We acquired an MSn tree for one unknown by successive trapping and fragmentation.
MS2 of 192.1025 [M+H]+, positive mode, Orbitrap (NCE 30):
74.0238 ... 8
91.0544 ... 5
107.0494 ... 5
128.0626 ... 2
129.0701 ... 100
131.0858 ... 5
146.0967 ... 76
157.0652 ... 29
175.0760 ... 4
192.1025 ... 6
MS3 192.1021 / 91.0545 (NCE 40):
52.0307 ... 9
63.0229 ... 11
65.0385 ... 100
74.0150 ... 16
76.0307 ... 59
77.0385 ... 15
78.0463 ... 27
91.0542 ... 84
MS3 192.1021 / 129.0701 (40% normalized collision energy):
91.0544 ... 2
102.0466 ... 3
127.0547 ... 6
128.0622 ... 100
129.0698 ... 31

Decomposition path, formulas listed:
C11H14NO2+, minus C4H7NO2 gives C7H7+
C11H14NO2+, minus CH5NO2 gives C10H9+
formula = C11H13NO2
smiles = O=C(O)C1CCC(c2ccccc2)N1
